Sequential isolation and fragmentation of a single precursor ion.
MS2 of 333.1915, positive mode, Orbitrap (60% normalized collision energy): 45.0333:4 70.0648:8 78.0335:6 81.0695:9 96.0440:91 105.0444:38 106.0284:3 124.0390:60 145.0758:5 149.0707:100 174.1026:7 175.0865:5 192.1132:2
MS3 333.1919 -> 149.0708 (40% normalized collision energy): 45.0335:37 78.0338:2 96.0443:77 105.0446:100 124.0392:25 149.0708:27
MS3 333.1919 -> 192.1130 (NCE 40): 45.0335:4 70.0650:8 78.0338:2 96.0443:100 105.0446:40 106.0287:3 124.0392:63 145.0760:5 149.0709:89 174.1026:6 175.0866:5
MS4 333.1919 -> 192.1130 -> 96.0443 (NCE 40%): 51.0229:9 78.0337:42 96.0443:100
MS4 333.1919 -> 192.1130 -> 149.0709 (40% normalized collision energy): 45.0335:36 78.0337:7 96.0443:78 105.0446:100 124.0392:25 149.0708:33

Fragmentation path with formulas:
C17H25N4O3+ -(C9H16N2O2)-> C8H9N2O+
C17H25N4O3+ -(C7H11NO2)-> C10H14N3O+ -(C5H8N2)-> C5H6NO+
C17H25N4O3+ -(C7H11NO2)-> C10H14N3O+ -(C2H5N)-> C8H9N2O+
Which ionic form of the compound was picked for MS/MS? [M+H]+
Anyone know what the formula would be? C17H24N4O3
Which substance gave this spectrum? 4-(pyridine-2-carbonyl)-N-[(1r,4r)-4-hydroxycyclohexyl]piperazine-1-carboxamide
Identify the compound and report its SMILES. C1CN(C(=O)NC2CCC(O)CC2)CCN1C(=O)c1ccccn1
